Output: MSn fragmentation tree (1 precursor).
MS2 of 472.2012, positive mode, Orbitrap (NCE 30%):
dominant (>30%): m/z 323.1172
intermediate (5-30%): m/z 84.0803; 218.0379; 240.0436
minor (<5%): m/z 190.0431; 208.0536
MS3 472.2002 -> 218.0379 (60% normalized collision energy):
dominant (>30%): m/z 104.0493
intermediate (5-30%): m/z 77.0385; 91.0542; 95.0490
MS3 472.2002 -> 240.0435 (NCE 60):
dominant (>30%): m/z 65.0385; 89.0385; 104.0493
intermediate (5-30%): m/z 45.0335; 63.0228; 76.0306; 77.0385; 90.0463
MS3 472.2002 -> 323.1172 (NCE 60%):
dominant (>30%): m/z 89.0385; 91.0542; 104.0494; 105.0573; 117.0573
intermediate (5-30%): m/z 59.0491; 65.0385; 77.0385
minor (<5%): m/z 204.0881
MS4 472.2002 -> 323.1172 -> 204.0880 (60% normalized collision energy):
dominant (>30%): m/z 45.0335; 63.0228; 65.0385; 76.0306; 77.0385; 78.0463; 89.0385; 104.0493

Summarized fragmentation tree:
C23H30N5O4S+ -(C14H20N2O)-> C9H10N3O3S+
C23H30N5O4S+ -(C9H11NO)-> C14H19N4O3S+
{"adduct": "[M+H]+", "formula": "C23H29N5O4S", "smiles": "CCc1ccccc1NC(=O)C1CCCCN1S(=O)(=O)c1ccc2c(c1)nnn2CCOC", "name": "N-(2-ethylphenyl)-1-{[1-(2-methoxyethyl)-1H-1,2,3-benzotriazol-5-yl]sulfonyl}piperidine-2-carboxamide"}
